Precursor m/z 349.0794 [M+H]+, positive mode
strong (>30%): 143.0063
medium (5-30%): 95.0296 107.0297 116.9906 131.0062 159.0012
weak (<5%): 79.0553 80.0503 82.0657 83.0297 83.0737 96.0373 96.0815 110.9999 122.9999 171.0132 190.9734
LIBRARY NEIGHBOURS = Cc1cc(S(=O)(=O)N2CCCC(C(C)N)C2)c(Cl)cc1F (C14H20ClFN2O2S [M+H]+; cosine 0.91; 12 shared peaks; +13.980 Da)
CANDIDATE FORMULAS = C15H22ClO3PS (+1.6 ppm), C12H23ClFO4PS (-1.7 ppm), C13H23Cl2FO3S (-2.2 ppm), C14H18ClFN2O3S (+3.0 ppm), C10H17FO12 (+4.9 ppm); 119 CHNOPSFCl formulas within 10 ppm
FORMULA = C14H18ClFN2O3S
RDBE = 6
GROUPS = amide; sulfonamide; benzene ring; piperidine; aryl fluoride; aryl chloride
SMILES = Cc1cc(S(=O)(=O)N2CCCC(CC(N)=O)C2)c(Cl)cc1F
INSTRUMENT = Bruker timsTOF Pro 2
COLLISION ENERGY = 60 eV
CCS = 171.8
